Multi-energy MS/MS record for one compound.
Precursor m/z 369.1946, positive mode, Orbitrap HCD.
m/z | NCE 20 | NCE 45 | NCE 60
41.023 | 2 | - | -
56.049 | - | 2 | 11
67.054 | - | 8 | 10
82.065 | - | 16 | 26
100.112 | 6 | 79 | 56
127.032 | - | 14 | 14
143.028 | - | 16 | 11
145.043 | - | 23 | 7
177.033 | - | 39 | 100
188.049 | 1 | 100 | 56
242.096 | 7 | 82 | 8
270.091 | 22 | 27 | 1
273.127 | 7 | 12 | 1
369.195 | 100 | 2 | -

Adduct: [M+H]+
Fragments: 273.127 C12H21N2O3S+, 270.091 C11H16N3O3S+, 242.096 C10H16N3O2S+, 188.049 C6H10N3O2S+, 145.043 C5H9N2OS+, 143.028 C5H7N2OS+, 100.112 C6H14N+, 82.065 C5H8N+
Formula: C17H28N4O3S
Smiles: CCn1cnc(S(=O)(=O)N2CCC(C(=O)N3CCC(C)CC3)CC2)c1
